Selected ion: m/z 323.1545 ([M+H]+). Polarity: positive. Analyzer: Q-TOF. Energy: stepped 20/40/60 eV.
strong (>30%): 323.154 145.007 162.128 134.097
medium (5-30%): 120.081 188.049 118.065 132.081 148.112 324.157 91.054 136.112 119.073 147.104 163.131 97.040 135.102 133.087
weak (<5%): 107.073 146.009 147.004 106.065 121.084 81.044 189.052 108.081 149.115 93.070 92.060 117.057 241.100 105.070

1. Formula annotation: C15H22N4O2S
2. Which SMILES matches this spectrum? CCN(CCNS(=O)(=O)c1cnn(C)c1)c1ccccc1C
3. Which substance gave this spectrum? N-{2-[ethyl(2-methylphenyl)amino]ethyl}-1-methyl-1H-pyrazole-4-sulfonamide
